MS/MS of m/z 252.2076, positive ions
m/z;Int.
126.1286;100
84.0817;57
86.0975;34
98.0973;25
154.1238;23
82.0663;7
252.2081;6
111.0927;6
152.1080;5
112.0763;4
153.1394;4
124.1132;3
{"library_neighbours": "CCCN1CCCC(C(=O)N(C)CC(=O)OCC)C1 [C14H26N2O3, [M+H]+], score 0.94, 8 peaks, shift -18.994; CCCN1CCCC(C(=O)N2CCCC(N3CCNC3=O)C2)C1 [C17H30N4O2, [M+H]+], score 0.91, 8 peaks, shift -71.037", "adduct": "[M+H]+", "candidate_formulas": "C14H25N3O (+2.2 ppm), C11H26FN3O2 (-2.3 ppm), C7H22FN9 (+8.4 ppm)", "formula": "C14H25N3O", "smiles": "CCCN1CCCC(C(=O)NC(CC)CC#N)C1", "name": "N-(1-cyanobutan-2-yl)-1-propylpiperidine-3-carboxamide", "instrument": "Bruker timsTOF Pro 2", "collision_energy": "40 eV", "ccs": "162.3"}
